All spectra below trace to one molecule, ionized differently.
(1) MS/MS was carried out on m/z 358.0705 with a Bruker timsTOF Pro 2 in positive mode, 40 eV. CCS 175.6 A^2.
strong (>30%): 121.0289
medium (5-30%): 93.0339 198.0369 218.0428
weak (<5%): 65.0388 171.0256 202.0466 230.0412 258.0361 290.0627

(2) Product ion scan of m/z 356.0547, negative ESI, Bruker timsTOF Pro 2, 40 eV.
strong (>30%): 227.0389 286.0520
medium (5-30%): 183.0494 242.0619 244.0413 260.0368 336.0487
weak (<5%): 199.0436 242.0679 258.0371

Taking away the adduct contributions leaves 357.0632 from 358.0705 as [M+H]+; 357.0620 from 356.0547 as [M-H]-.
Q: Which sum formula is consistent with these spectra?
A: C16H11F4NO4
Q: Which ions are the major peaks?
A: from the [M-H]- precursor, 336.0487 C16H9F3NO4-, 286.0520 C15H9FNO4-, 242.0619 C14H9FNO2-, 227.0389 C13H6FNO2-
Q: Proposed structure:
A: COC(=O)c1cc(NC(=O)c2ccccc2OC(F)F)c(F)cc1F
Q: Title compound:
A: methyl 5-[2-(difluoromethoxy)benzamido]-2,4-difluorobenzoate
